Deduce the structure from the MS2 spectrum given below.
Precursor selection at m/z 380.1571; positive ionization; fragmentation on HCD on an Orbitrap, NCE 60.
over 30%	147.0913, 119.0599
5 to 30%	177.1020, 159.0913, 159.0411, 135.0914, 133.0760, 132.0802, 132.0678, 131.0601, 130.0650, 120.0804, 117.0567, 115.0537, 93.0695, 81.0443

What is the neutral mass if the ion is [M+H]+? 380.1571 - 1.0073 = 379.1498 Da.
formula_candidates=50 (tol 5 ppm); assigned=C19H20F3N3O2; error=-2.5 ppm; rdbe=10
Formulas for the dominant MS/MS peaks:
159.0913 C10H11N2+, loss of C9H10F3NO2
159.0411 C8H6F3+, loss of C11H15N3O2
147.0913 C9H11N2+, loss of C10H10F3NO2
135.0914 C8H11N2+, loss of C11H10F3NO2
132.0802 C9H10N+, loss of C10H11F3N2O2
132.0678 C8H8N2+, loss of C11H13F3NO2
120.0804 C8H10N+, loss of C11H11F3N2O2
119.0599 C7H7N2+, loss of C12H14F3NO2
93.0695 C7H9+, loss of C12H12F3N3O2
Suggested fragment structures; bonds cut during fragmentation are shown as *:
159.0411 *Cc1ccc(C(F)(F)F)cc1
93.0695 *Cc1ccc(*)cc1
Pretty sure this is O=C(Cc1ccc(C(F)(F)F)cc1)N1CCc2[nH]cnc2C12CCOCC2 - formula checks out as C19H20F3N3O2.
